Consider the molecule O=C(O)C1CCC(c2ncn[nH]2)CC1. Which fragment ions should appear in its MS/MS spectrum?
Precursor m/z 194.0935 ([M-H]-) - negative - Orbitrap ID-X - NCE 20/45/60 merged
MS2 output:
+++ above 30% of base peak: 150.1034, 194.0928. ++ 5-30%: 81.0329, 107.0487, 148.0878. + below 5%: 41.0141, 94.0407, 176.0825.
